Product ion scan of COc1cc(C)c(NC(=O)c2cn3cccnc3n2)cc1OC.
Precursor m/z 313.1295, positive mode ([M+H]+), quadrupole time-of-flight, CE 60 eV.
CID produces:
Strong (30-100%): [91.030; 118.041 [C6H4N3+]; 146.036 [C7H4N3O+]]
Medium (5-30%): [64.018; 66.034; 107.050 [C7H7O+]; 109.053; 124.077 [C7H10NO+]; 152.071 [C8H10NO2+]; 221.083 [C13H9N4+]; 237.077 [C13H9N4O+]; 251.093 [C14H11N4O+]]
